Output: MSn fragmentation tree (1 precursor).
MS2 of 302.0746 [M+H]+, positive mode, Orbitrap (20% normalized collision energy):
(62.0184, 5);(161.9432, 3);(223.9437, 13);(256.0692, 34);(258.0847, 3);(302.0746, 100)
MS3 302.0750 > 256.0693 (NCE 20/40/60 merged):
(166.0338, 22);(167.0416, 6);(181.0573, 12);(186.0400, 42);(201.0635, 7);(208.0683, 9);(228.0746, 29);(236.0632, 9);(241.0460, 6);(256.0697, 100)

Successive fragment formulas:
C12H11F3N3O3+ -(CH2O2)-> C11H9F3N3O+
formula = C12H10F3N3O3
smiles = CC(NC(=O)c1ccn2cc(C(F)(F)F)nc2c1)C(=O)O
